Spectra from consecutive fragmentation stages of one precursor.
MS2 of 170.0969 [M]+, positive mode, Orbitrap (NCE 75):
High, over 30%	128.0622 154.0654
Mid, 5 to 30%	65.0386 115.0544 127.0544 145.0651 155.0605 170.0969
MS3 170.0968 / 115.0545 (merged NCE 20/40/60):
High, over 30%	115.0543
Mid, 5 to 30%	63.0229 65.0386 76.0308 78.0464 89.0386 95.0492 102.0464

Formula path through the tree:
C12H12N+, minus C3H5N gives C9H7+
1. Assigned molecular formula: C12H12N+
2. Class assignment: Pyridines and derivatives / Phenylpyridines
3. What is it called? Cyperquat
4. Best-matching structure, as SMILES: C[n+]1ccc(-c2ccccc2)cc1
